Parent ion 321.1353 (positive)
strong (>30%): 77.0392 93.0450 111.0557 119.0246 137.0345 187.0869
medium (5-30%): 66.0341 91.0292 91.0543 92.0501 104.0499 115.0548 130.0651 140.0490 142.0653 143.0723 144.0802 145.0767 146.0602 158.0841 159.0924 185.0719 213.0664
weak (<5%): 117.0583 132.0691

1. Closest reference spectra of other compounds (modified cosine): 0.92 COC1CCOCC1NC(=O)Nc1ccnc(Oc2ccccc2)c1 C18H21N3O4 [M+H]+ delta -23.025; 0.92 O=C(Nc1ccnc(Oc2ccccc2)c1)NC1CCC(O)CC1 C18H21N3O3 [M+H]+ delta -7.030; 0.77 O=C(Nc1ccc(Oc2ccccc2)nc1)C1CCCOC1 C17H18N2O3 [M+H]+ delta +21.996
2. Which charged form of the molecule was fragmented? [M+H]+
3. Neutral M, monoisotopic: 320.1273
4. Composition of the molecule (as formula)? C18H16N4O2
5. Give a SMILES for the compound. O=C(NCc1ccncc1)Nc1ccnc(Oc2ccccc2)c1
6. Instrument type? Bruker timsTOF Pro 2
7. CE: 60 eV
8. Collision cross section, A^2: 181.1
